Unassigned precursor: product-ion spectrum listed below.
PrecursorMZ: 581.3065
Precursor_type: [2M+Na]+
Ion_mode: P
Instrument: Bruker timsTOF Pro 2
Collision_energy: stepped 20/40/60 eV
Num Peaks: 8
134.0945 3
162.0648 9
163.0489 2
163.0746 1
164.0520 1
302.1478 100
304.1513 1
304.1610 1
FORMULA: C14H21N3O3
RDBE: 6
GROUPS: carboxylic acid, amide, pyrazole
SMILES: Cc1c(C(=O)NC2(C(=O)O)CCCCCC2)cnn1C
NAME: 1-(1,5-dimethyl-1H-pyrazole-4-amido)cycloheptane-1-carboxylic acid
